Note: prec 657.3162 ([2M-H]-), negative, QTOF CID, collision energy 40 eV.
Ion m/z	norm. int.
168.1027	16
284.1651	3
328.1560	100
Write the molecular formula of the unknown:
C19H23NO4
State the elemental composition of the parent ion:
C38H45N2O8-
Main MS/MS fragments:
328.1560 C19H22NO4-, 284.1651 C18H22NO2-, 168.1027 C9H14NO2-
Can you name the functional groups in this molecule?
carboxylic acid; amide; benzene ring; pyrrolidine
Proposed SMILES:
O=C(C1CCOc2ccccc21)N1CC2CCCCC2(C(=O)O)C1
